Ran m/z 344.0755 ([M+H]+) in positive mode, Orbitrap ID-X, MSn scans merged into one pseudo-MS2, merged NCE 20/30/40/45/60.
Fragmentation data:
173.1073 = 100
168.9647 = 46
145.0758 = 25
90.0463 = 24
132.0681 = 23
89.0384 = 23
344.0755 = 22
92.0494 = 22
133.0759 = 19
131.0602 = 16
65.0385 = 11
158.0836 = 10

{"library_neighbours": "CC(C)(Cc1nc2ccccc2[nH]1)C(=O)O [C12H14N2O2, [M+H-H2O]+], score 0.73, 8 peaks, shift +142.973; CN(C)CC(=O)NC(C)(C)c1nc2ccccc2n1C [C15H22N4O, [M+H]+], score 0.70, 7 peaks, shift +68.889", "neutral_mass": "343.0684", "formula": "C17H18BrN3", "precursor_ion": "C17H19BrN3+", "smiles": "CCCn1c(CNc2ccc(Br)cc2)nc2ccccc21"}
